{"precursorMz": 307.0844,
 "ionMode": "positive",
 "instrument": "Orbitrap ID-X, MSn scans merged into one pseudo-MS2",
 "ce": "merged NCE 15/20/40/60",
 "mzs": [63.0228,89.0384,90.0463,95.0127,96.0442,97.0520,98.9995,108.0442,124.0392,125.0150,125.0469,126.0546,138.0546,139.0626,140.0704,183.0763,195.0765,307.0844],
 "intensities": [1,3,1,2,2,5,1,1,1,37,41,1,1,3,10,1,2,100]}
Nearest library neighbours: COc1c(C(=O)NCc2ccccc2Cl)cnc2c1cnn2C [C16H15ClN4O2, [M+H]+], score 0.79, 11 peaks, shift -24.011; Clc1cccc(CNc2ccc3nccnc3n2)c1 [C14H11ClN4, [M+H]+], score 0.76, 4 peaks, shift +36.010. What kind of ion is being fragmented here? [M+H]+. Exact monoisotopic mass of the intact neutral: 306.0771. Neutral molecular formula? C15H15ClN2O3. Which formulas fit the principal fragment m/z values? 140.0704 C7H10NO2+; 125.0150 C7H6Cl+; 97.0520 C5H7NO+. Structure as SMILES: COc1cn(C)c(C(=O)NCc2ccc(Cl)cc2)cc1=O.
